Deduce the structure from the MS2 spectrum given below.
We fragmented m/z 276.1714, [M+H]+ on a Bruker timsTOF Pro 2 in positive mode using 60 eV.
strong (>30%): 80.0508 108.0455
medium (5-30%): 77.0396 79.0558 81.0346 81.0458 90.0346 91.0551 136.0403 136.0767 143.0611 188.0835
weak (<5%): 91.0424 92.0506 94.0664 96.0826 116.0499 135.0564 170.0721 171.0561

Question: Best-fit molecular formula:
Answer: C15H21N3O2
Question: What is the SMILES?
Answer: C1N(C(=O)Cc2cccc(OCC)n2)CC2CCC12N
